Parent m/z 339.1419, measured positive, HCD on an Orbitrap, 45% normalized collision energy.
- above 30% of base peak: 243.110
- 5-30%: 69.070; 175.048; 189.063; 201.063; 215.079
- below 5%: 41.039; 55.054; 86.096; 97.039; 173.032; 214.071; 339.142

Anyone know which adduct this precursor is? [M+H]+. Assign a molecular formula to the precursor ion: C16H18F3N4O+. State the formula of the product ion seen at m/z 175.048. C7H6F3N2+. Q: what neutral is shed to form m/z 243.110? C4H4N2O. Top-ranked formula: C16H17F3N4O. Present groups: pyridine, piperidine, trifluoromethyl. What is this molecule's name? 2-({1-[2-(trifluoromethyl)pyridin-4-yl]piperidin-4-yl}methoxy)pyrazine. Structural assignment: FC(F)(F)c1cc(N2CCC(COc3cnccn3)CC2)ccn1.
